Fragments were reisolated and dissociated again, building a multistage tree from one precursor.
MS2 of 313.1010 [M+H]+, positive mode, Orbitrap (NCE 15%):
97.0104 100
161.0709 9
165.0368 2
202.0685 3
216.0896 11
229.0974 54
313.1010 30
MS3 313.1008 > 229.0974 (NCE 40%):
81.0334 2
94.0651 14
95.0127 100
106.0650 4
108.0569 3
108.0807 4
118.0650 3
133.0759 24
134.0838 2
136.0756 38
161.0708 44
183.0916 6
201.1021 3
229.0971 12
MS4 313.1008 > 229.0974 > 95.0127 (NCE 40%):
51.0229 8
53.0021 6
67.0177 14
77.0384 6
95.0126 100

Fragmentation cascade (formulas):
C17H17N2O2S+ -(C4H4S)-> C13H13N2O2+ -(C8H10N2)-> C5H3O2+
formula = C17H16N2O2S
smiles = Cc1cc(NCc2cccs2)ccc1NC(=O)c1ccco1
